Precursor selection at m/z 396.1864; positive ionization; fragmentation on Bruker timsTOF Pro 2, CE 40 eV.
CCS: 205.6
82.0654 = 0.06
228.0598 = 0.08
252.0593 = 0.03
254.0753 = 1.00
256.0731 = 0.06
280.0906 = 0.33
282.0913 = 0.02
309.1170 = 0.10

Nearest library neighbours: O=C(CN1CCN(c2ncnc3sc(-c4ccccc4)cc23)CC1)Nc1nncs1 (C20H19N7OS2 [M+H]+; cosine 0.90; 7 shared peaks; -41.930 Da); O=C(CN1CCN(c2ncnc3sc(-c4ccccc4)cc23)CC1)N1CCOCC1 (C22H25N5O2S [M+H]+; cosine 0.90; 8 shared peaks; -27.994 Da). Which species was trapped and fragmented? [M+H]+. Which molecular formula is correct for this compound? C21H25N5OS. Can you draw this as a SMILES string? CC(C)NC(=O)CN1CCN(c2ncnc3sc(-c4ccccc4)cc23)CC1.
